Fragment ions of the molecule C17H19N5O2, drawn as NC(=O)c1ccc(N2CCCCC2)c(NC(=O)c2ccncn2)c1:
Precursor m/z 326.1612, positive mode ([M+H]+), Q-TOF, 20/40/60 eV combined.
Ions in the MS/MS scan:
mass: 81.045,119.061,162.067,171.092,173.108,175.123,190.062,199.086,214.098,216.114,218.129,229.101,246.124,308.151,309.138,326.163
rel_int: 5,7,11,5,7,5,12,6,11,10,9,9,8,13,14,100
assignment: C4H5N2+,C7H7N2+,C8H8N3O+,C11H11N2+,C11H13N2+,C11H15N2+,C9H8N3O2+,C12H11N2O+,C12H12N3O+,C12H14N3O+,C12H16N3O+,-,C13H16N3O2+,C17H18N5O+,C17H17N4O2+,C17H20N5O2+
Collision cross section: 180.0
